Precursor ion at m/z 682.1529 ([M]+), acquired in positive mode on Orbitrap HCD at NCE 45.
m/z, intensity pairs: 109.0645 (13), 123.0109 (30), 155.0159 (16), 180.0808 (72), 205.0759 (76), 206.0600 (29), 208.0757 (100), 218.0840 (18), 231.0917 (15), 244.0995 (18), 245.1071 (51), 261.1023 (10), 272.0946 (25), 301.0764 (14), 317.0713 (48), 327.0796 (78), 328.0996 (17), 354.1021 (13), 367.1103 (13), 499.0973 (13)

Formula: C32H32N3O10S2+
Smiles: Cc1ccc(S(=O)(=O)N(CCCC(=O)ON2C(=O)CCC2=O)C(=O)c2c3ccccc3[n+](CCCS(=O)(=O)O)c3ccccc23)cc1
